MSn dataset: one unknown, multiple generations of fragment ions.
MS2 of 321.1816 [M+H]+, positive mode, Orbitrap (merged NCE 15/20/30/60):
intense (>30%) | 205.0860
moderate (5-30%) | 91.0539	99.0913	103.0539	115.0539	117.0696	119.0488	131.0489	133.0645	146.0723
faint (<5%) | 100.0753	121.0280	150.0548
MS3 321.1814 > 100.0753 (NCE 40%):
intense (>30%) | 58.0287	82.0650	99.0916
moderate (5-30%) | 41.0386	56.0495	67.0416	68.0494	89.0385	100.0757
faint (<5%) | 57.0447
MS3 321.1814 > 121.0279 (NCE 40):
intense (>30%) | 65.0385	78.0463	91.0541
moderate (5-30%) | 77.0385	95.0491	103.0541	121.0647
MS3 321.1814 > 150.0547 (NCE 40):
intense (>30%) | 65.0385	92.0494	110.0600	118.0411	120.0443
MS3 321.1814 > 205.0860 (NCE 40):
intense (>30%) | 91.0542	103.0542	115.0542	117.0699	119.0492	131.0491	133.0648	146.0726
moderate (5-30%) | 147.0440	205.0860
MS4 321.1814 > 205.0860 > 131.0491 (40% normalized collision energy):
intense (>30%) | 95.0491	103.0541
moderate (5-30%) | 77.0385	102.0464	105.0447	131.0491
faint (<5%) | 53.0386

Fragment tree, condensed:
C17H25N2O4+ -(C12H15NO3)-> C5H10NO+
C17H25N2O4+ -(C9H17NO2)-> C8H8NO2+
C17H25N2O4+ -(C5H12N2O)-> C12H13O3+ -(C3H6O2)-> C9H7O+
Q: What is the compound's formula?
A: C17H24N2O4
Q: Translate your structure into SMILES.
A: C=CCc1cc(C(=O)NCCCC(=O)NC)cc(OC)c1OC
